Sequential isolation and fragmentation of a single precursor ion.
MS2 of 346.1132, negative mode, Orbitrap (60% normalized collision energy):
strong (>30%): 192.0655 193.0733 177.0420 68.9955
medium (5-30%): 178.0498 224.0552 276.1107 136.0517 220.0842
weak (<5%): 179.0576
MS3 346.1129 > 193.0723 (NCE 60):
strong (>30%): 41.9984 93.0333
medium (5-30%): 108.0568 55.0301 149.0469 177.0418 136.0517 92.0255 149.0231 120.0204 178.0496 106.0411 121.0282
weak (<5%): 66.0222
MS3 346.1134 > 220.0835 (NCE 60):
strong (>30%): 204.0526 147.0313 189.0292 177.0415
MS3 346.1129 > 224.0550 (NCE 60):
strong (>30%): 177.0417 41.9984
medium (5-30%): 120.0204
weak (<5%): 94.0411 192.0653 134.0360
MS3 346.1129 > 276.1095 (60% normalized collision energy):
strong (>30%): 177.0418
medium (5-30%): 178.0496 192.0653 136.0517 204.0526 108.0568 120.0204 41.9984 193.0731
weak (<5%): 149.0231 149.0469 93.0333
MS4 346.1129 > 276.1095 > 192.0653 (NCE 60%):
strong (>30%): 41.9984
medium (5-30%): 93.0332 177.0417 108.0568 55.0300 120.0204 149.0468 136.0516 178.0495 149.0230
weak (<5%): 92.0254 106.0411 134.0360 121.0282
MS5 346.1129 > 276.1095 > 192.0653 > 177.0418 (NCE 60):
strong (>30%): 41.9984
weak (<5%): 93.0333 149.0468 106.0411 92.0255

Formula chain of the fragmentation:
C13H15F3N5O3- -(C5H6F3NO)-> C8H9N4O2-
C13H15F3N5O3- -(C4H5F3O)-> C9H10N5O2-
C13H15F3N5O3- -(CHF3)-> C12H14N5O3- -(C4H6NO)-> C8H8N4O2- -(CH3)-> C7H5N4O2-
{"adduct": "[M-H]-", "formula": "C13H16F3N5O3", "smiles": "C1CN(Cc2nc3c([nH]2)c(=O)n(C)c(=O)n3C)CC1(O)C(F)(F)F"}
